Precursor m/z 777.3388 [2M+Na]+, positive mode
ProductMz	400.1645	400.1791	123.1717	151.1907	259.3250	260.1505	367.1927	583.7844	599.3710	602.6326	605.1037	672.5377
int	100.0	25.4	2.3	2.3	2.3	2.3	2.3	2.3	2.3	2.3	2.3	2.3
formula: C22H23N3O3
rdbe: 13
instrument: Bruker timsTOF Pro 2
collision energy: 20 eV
ccs: 279.5
